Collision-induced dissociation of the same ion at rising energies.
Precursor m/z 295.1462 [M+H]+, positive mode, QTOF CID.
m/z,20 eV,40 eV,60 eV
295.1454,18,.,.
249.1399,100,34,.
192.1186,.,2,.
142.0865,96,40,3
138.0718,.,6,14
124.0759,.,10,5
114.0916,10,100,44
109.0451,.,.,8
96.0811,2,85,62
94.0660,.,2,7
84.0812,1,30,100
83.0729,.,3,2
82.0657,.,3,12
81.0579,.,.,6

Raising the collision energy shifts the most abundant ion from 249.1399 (C14H18FN2O+) to 84.0812 (C5H10N+).
Note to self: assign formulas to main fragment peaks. 249.1399 C14H18FN2O+, 142.0865 C7H12NO2+, 138.0718 C8H9FN+, 114.0916 C6H12NO+, 96.0811 C6H10N+, 84.0812 C5H10N+, 82.0657 C5H8N+
Formula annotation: C15H19FN2O3
Proposed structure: Cc1ccc(NC(=O)CN2CCCC2(C)C(=O)O)c(F)c1
